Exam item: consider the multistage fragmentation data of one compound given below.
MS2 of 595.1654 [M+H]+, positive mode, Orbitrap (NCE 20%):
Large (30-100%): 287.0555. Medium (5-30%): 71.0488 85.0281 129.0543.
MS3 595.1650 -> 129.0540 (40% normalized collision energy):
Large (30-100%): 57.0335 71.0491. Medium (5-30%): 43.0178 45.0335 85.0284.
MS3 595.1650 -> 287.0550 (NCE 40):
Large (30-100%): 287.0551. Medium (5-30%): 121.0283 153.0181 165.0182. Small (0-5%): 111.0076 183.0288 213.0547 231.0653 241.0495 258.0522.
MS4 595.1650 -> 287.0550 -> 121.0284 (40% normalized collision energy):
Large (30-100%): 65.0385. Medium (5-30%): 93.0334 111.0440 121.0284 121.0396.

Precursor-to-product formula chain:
C27H31O15+ -(C21H22O12)-> C6H9O3+
C27H31O15+ -(C12H20O9)-> C15H11O6+ -(C8H6O4)-> C7H5O2+
{"formula": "C27H30O15", "class": "Flavonoid glycosides", "name": "Nicotiflorin", "smiles": "CC1OC(OCC2OC(Oc3c(-c4ccc(O)cc4)oc4cc(O)cc(O)c4c3=O)C(O)C(O)C2O)C(O)C(O)C1O"}
